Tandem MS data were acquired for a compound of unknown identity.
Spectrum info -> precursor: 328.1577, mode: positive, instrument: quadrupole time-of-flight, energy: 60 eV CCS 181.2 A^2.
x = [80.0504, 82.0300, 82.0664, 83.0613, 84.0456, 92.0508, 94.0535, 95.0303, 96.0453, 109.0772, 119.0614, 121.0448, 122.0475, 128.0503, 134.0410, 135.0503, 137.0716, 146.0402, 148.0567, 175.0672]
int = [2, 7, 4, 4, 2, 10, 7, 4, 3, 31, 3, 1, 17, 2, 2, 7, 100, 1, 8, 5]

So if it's [M+H]+, the molecule itself is 328.1577 - 1.0073 = 327.1504 Da.
Taking C17H18FN5O from the 35 candidates at 10 ppm (+2.7 ppm error, RDBE 11).
Proposed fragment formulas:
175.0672 C10H8FN2+, loss of C7H11N3O
137.0716 C7H9N2O+, loss of C10H10FN3
95.0303 C6H4F+, loss of C11H15N5O
83.0613 C4H7N2+, loss of C13H12FN3O
Substructures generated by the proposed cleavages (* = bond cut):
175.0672 *Cc1ccn(-c2ccc(F)cc2)n1
137.0716 *C(=O)c1cn(C)nc1CC
95.0303 *c1ccc(F)cc1
Assigned: 3-ethyl-N-{[1-(4-fluorophenyl)-1H-pyrazol-3-yl]methyl}-1-methyl-1H-pyrazole-4-carboxamide / C17H18FN5O / CCc1nn(C)cc1C(=O)NCc1ccn(-c2ccc(F)cc2)n1
